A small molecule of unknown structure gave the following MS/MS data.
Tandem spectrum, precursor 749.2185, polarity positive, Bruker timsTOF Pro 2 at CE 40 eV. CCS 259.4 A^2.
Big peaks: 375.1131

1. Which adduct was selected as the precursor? [2M+H]+
2. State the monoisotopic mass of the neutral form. 374.1049
3. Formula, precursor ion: C34H37N8O8S2+
4. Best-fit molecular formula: C17H18N4O4S
5. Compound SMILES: Cc1ccc(OC2CCN(S(=O)(=O)c3ccc4[nH]c(=O)[nH]c4c3)C2)cn1
